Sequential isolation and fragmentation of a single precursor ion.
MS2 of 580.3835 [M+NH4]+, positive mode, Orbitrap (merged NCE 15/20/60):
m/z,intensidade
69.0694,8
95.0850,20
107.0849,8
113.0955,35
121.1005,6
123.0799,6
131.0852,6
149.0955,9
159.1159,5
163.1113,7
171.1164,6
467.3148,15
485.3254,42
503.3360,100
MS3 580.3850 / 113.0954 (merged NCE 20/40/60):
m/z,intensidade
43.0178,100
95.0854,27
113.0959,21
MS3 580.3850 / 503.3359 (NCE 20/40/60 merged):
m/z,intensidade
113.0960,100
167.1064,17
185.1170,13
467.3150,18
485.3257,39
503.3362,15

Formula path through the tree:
C32H54NO8+, minus C25H41NO7 gives C7H13O+
C32H54NO8+, minus C2H7NO2 gives C30H47O6+
Formula	C32H50O8
Class	Steroids and steroid derivatives / Cucurbitacins
Smiles	CC(=O)OC(C)(C)CCC(=O)C(C)(O)C1C(O)CC2(C)C3CC=C4C(CC(O)C(O)C4(C)C)C3(C)C(=O)CC12C
Name	Cucurbitacin IIa
